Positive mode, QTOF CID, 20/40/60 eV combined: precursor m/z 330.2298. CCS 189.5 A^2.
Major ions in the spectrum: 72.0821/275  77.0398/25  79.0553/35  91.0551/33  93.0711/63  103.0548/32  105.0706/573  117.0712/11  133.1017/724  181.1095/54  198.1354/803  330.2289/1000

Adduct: [M+H]+
Precursor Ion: C18H28N5O+
Fragments: 198.1354 C8H16N5O+; 133.1017 C10H13+; 72.0821 C4H10N+
Formula: C18H27N5O
Smiles: Cc1cccc(C(C)(C)NC(=O)Nc2cnn(CCN(C)C)c2)c1
